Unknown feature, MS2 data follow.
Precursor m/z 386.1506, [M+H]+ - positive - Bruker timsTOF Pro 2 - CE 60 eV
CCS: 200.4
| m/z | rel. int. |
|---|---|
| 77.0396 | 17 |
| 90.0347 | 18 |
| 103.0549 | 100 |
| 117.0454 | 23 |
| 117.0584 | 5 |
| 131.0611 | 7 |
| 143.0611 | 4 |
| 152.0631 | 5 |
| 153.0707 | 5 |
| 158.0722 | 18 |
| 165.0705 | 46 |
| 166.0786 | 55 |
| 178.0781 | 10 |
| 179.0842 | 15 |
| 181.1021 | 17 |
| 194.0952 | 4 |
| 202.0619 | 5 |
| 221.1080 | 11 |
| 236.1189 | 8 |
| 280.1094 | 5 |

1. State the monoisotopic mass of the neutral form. 385.1426
2. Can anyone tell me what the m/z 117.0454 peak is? C7H5N2+
3. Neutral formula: C23H19N3O3
4. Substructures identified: amide; benzene ring
5. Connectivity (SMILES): CC(C(=O)Nc1cccc(-c2noc(=O)[nH]2)c1)(c1ccccc1)c1ccccc1
